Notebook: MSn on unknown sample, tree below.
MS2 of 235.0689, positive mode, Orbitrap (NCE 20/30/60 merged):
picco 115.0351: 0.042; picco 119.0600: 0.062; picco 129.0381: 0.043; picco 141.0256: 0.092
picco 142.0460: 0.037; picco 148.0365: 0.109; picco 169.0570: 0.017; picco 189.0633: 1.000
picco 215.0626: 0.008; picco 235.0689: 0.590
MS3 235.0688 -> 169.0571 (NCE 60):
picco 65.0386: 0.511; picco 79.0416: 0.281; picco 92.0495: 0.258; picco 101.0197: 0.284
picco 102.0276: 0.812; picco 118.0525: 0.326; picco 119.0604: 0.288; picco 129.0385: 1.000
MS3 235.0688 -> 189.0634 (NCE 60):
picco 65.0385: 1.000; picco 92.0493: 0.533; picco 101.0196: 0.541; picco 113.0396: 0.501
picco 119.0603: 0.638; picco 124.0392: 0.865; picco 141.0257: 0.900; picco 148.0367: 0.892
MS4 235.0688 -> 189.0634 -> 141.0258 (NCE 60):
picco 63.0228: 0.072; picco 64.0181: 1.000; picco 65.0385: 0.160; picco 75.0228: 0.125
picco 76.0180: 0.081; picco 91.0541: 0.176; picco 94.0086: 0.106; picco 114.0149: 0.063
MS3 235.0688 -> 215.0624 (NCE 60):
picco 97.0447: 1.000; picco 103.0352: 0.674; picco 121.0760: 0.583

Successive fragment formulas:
C9H10F3N2O2+ -(CH3FO2)-> C8H7F2N2+
C9H10F3N2O2+ -(CH2O2)-> C8H8F3N2+ -(C2H5F)-> C6H3F2N2+
C9H10F3N2O2+ -(FH)-> C9H9F2N2O2+
Adduct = [M+H]+
Formula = C9H9F3N2O2
Smiles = O=C(O)Cn1nc(C(F)(F)F)c2c1CCC2
